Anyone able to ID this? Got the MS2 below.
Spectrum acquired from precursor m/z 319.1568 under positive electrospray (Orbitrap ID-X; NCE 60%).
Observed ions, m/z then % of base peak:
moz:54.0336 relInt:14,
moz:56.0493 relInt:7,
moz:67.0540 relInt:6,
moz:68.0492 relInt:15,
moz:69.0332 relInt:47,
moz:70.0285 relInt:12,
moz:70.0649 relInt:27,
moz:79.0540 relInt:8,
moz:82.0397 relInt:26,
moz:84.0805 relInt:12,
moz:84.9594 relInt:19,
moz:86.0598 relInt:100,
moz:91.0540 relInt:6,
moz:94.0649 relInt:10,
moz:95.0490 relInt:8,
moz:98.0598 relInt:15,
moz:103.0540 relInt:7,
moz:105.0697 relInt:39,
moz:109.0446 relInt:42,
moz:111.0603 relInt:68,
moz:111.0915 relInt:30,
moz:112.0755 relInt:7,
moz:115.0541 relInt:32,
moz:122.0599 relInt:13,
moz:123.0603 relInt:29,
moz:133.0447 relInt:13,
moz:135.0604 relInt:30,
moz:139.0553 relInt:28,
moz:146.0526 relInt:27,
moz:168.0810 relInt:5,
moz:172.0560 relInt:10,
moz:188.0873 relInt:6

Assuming [M+H]+, what neutral mass results? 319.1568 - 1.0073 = 318.1495 Da.
17 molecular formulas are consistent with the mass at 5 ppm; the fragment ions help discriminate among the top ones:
C16H19FN4O2 +1.0 ppm, 97%
C13H20F2N4O3 -2.6 ppm, 88%
C14H24FN2O3P -4.2 ppm, 85%
C15H24ClFN2O2 -4.7 ppm, 76%
C16H19FN4O2 explains the most fragment signal, so it is taken as the formula (+1.0 ppm, 9 rings plus double bonds).
Consistent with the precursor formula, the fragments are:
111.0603 C7H8F+, loss of C9H12N4O2
109.0446 C7H6F+, loss of C9H14N4O2; fluorobenzyl
105.0697 C8H9+, loss of C8H11FN4O2
86.0598 C4H8NO+, loss of C12H12FN3O
69.0332 C4H5O+, loss of C12H15FN4O
Possible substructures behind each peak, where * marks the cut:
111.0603 *c1ccc(F)cc1C
109.0446 *c1ccc(F)cc1C
86.0598 *N1CCCC1=O
69.0332 *CCCC(*)=O
Solution: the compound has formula C16H19FN4O2 and SMILES Cc1cc(F)ccc1C(O)Cn1cc(CN2CCCC2=O)nn1.
